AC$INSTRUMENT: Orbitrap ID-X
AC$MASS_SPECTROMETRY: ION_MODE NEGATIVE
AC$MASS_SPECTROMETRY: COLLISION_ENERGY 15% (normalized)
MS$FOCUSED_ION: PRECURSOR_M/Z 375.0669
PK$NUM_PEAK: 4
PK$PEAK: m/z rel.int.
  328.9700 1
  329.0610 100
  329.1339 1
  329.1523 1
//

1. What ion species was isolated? [M+HCOO]-
2. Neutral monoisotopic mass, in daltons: 330.0684
3. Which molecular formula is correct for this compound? C16H12ClFN4O
4. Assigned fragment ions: 329.0610 C16H11ClFN4O-
5. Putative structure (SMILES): c1(F)ccc(CNC(=O)c2ccc(-n3cccn3)nc2)cc1Cl
